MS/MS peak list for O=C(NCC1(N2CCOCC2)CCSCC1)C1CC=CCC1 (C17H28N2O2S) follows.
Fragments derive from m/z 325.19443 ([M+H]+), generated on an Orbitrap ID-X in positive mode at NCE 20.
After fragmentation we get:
# TALL [30-100%]
325.19438, 238.12606
# MEDIUM [5-30%]
130.06828, 88.07543
# SHORT [0-5%]
113.04176
